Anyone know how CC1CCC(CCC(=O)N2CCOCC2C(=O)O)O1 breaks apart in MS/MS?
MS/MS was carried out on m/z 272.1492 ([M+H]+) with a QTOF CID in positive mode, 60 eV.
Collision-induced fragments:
<peaks>
65.038,2 C5H5+
67.055,35 C5H7+
77.038,23 C6H5+
79.055,56 C6H7+
81.070,61 C6H9+
85.028,2 C4H5O2+
86.060,100 C4H8NO+
91.055,4 C7H7+
93.070,8 C7H9+
95.086,29 C7H11+
103.055,4 C8H7+
105.070,3 C8H9+
</peaks>
Ion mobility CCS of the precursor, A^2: 160.4
